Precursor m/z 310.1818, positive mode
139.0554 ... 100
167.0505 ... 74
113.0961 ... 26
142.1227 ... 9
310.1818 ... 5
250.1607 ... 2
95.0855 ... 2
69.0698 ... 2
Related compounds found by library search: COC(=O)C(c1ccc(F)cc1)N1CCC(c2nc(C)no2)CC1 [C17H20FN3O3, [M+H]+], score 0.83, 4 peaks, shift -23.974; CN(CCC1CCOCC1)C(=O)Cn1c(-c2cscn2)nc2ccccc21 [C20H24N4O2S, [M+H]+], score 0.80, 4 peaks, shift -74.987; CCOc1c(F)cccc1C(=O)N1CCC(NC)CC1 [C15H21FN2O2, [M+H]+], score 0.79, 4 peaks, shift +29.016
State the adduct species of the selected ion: [M+H]+
State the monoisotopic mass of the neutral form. 309.1740
Formula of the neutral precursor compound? C17H24FNO3
What's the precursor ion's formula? C17H25FNO3+
Which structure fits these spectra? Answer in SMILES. C1COCCC1CCN(C)C(C(=O)OC)c1ccc(F)cc1
MS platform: Orbitrap ID-X
Collision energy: NCE 30%
